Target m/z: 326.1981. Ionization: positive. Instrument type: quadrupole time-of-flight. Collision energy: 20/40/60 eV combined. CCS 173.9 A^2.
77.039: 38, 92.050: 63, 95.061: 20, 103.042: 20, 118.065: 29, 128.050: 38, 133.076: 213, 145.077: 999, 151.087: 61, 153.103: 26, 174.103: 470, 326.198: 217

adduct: [M+H]+
candidate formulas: C18H23N5O (+1.7 ppm), C16H28N3O2P (-3.4 ppm), C17H27NO5 (+5.8 ppm), C15H33ClNO2P (-9.0 ppm); 21 CHNOPSFCl formulas within 10 ppm
formula: C18H23N5O
fragments: 174.103 C10H12N3+, 145.077 C9H9N2+, 133.076 C8H9N2+
groups: secondary amine, benzene ring, imidazole, pyrazole
smiles: Cn1nccc1C1OCCC1CNCc1nc2ccccc2n1C
